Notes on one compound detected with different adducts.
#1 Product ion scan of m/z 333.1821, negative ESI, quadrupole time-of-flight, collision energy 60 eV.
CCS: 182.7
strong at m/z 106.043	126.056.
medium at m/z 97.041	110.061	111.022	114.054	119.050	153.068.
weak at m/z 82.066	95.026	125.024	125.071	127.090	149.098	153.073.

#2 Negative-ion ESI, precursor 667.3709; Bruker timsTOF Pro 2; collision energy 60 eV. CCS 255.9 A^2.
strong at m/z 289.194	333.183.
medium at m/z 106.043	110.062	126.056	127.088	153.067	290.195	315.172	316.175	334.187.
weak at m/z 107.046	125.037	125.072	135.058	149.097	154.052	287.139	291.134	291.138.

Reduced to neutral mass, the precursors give 334.1894 from 333.1821 as [M-H]-, 334.1891 from 667.3709 as [2M-H]-.
{"formula": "C18H26N2O4", "fragments": "from the [M-H]- precursor, 153.068 C7H9N2O2-, 126.056 C6H8NO2-, 114.054 C5H8NO2-, 110.061 C6H8NO-, 106.043 C7H6O-", "smiles": "C(C)(C)Oc1ccc(CCNC(=O)CN2CCCC2C(=O)O)cc1"}
